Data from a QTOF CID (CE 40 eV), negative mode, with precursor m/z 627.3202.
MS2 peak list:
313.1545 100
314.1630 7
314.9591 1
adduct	[2M-H]-
formula	C18H22N2O3
rdbe	9
